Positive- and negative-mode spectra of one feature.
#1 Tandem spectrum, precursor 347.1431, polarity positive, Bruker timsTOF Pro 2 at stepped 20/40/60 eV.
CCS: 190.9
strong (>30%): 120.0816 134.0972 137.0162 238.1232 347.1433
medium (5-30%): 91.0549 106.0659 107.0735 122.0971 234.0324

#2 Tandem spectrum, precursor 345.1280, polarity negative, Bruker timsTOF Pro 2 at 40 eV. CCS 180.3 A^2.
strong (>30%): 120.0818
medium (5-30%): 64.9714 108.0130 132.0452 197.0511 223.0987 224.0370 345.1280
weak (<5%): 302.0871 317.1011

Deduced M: 346.1358 from 347.1431 as [M+H]+; 346.1353 from 345.1280 as [M-H]-.
Q: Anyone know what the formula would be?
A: C18H22N2O3S
Q: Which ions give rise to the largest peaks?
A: from the [M+H]+ precursor, 238.1232 C16H16NO+, 134.0972 C9H12N+, 120.0816 C8H10N+, 107.0735 C7H9N+, 106.0659 C7H8N+
Q: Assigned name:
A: 2-[4-(ethylsulfamoyl)phenyl]-N-methyl-N-(4-methylphenyl)acetamide
Q: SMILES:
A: CCNS(=O)(=O)c1ccc(CC(=O)N(C)c2ccc(C)cc2)cc1
